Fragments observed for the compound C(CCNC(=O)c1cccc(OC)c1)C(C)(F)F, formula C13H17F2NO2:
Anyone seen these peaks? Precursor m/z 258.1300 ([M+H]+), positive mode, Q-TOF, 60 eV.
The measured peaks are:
major [above 30% of base peak]	92.0262 [C6H4O+] / 77.0394
moderate [5-30%]	107.0499 / 94.0417 [C6H6O+] / 84.0815 [C5H10N+]
minor [below 5%]	135.0449 [C8H7O2+] / 109.0655 / 79.0549
Ion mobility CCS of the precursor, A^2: 155.1
